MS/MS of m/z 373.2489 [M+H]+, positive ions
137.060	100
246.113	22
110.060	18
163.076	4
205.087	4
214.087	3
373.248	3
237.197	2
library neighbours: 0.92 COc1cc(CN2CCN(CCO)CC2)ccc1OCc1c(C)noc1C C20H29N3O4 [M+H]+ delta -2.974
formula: C22H32N2O3
fragments: 246.113 C14H16NO3+, 163.076 C10H11O2+, 137.060 C8H9O2+, 110.060 C6H8NO+
smiles: COc1cc(CNC2CCCC(C)C2C)ccc1OCc1c(C)noc1C
instrument: Bruker timsTOF Pro 2
collision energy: 20 eV
ccs: 189.1
